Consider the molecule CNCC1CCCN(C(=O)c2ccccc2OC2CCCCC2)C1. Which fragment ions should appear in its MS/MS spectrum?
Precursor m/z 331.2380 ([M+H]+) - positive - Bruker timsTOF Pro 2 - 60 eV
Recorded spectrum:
x: [121.029,98.097,93.034,129.139,131.050,185.097,107.050,144.057]
int: [1.00,0.37,0.19,0.06,0.05,0.05,0.04,0.02]
ion: ["C7H5O2+","C6H12N+","C6H5O+","C7H17N2+","C9H7O+","C13H13O+","C7H7O+","C10H8O+"]
CCS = 181.2
